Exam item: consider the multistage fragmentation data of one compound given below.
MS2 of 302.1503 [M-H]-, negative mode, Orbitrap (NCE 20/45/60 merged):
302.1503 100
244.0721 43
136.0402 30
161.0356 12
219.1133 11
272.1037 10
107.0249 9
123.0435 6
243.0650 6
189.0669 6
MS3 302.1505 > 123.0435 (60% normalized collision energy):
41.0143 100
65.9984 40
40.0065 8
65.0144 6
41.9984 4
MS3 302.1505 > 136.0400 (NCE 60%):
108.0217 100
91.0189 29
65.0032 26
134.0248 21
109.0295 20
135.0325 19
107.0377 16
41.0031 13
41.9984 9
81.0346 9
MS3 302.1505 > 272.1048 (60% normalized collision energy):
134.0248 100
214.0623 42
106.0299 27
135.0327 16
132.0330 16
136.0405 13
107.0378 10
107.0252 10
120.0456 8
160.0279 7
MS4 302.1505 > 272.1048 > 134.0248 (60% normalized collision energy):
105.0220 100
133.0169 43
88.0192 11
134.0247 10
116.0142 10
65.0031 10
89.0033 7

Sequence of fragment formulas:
C16H20N3O3- -(C11H15O2)-> C5H5N3O-
C16H20N3O3- -(C2H6)-> C14H14N3O3-
What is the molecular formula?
C16H21N3O3
Molecular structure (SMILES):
CCOc1ccc(CNc2nc(=O)cc(C)[nH]2)cc1OCC
